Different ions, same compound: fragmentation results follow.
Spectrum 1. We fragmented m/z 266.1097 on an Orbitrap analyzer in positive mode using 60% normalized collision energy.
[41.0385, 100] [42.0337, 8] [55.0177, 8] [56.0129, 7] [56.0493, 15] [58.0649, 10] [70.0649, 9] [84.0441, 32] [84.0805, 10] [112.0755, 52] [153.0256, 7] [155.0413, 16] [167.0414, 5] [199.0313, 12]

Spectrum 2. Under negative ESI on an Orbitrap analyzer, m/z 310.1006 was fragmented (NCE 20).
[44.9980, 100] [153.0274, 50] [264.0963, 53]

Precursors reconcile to 265.1024 from 266.1097 as [M+H]+; 265.1024 from 310.1006 as [M+HCOO]-.
FORMULA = C13H13F2N3O
FRAGMENTS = from the [M+HCOO]- precursor, 264.0963 C13H12F2N3O-; 153.0274 C7H3F2N2-
SMILES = O=C(CCn1cnc2cc(F)c(F)cc21)NC1CC1
